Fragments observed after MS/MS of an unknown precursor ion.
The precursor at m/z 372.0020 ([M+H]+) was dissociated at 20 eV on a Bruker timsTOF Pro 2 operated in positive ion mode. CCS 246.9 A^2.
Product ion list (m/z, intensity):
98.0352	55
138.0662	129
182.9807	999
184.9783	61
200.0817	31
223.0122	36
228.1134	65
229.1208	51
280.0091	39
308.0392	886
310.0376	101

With [M+H]+ as the ion type, we get M = 372.0020 - 1.0073 = 370.9947.
Elemental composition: C13H14BrN3O3S, +2.2 ppm, RDBE 8.
Going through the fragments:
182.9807 C8H8Br+, loss of C5H7N3O3S
98.0352 C3H4N3O+, loss of C10H11BrO2S
Explained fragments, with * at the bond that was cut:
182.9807 *Cc1ccc(Br)cc1C
98.0352 *Cn1c(*)n[nH]c1=O
Result: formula C13H14BrN3O3S, SMILES C=CCn1c(S(=O)(=O)Cc2ccc(Br)cc2C)n[nH]c1=O
